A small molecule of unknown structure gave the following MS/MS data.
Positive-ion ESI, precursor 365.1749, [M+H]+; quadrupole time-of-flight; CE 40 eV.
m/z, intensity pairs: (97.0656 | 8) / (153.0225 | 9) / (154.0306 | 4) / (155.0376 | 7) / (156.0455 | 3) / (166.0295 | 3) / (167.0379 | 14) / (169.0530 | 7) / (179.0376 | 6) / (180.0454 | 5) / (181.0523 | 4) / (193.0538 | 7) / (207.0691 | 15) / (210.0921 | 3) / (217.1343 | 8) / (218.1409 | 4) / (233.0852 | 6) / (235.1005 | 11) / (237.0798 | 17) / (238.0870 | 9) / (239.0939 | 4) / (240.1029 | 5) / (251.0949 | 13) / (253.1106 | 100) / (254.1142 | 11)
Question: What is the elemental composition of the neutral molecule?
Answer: C18H25ClN4O2
Question: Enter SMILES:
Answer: CCCc1noc(CNc2cc(Cl)ccc2N2CCC(CO)CC2)n1
